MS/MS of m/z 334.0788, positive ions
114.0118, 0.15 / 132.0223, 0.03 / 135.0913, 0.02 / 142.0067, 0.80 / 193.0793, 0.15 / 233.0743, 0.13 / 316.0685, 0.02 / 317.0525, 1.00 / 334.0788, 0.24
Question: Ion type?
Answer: [M+H]+
Question: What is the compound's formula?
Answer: C14H15N5OS2
Question: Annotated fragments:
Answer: 317.0525 C14H13N4OS2+; 233.0743 C12H13N2OS+; 193.0793 C10H13N2S+; 142.0067 C4H4N3OS+; 114.0118 C3H4N3S+
Question: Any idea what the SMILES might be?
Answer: CC1CCc2c(sc(NC(=O)CSc3ncn[nH]3)c2C#N)C1
Question: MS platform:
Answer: Orbitrap ID-X
Question: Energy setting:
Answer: NCE 20%
